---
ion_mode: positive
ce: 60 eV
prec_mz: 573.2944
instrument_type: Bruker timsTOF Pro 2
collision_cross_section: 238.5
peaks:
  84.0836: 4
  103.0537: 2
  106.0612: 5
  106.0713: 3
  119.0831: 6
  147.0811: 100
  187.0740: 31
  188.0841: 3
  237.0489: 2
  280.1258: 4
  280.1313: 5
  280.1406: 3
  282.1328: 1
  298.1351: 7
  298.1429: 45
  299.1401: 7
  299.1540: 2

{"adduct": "[2M+Na]+", "neutral_mass": "275.1521", "formula": "C16H21NO3", "fragments": "280.1313 C16H19NNaO2+; 147.0811 C10H11O+; 106.0612 C5H9NNa+", "groups": "carboxylic acid, amide, benzene ring, piperidine", "smiles": "C1CCC(C(=O)O)N(C(=O)c2c(C)cc(C)cc2C)C1"}
